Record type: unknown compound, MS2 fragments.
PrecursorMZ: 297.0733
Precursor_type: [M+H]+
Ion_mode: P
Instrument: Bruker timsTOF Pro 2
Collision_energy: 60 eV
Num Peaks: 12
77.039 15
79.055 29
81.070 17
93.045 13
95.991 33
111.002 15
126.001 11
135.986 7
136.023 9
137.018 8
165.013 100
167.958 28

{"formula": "C13H16N2O2S2", "smiles": "Cn1c(SCC2CCCCO2)nc2ccsc2c1=O"}
